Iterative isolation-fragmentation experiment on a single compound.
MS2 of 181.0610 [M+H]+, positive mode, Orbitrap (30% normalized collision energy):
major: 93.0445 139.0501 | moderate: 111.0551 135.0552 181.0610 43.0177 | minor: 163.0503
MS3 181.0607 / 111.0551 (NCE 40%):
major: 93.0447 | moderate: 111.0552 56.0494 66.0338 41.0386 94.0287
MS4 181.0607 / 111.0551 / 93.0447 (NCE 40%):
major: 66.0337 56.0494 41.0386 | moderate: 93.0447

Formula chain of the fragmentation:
C8H9N2O3+, minus C3H2O2 gives C5H7N2O+, minus H2O gives C5H5N2+
FORMULA: C8H8N2O3
SMILES: C(=O)(O)c1cccc(NC(C)=O)n1
NAME: 6-Acetamidopicolinic acid
